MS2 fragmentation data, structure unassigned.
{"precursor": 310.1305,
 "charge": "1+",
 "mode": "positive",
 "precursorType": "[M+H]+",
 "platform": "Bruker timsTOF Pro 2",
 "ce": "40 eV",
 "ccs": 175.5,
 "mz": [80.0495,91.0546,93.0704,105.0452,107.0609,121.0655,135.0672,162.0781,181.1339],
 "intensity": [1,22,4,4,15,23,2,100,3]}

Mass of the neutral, [M+H]+ basis: 310.1305 - 1.0073 = 309.1232 Da
Taking C16H15N5O2 from the 32 candidates at 10 ppm (+2.1 ppm error, RDBE 12).
Formulas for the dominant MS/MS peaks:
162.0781 C7H8N5+, loss of C9H8O2
121.0655 C8H9O+, loss of C8H7N5O
93.0704 C7H9+, loss of C9H7N5O2
91.0546 C7H7+, loss of C9H9N5O2; benzyl/tropylium
Match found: C16H15N5O2 / c1cccnc1-c1nnc(NC(=O)Cc2ccccc2OC)[nH]1
Similar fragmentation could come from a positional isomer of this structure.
